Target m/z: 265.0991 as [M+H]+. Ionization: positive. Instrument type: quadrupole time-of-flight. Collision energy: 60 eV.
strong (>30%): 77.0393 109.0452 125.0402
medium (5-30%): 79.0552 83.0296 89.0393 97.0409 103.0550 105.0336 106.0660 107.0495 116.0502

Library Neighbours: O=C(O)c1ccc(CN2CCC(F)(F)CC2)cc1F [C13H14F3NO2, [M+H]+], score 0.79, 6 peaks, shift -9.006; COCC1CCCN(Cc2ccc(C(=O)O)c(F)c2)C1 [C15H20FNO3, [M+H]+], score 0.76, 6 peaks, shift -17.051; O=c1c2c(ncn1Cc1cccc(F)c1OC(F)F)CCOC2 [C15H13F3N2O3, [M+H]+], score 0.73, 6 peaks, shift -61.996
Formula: C13H13FN2O3
Fragments: 125.0402 C7H6FO+, 109.0452 C7H6F+, 107.0495 C7H7O+, 105.0336 C7H5O+, 83.0296 C5H4F+
Smiles: O=C1NC2(CC2)C(=O)NC1Cc1ccc(O)c(F)c1
Name: 6-[(3-fluoro-4-hydroxyphenyl)methyl]-4,7-diazaspiro[2.5]octane-5,8-dione
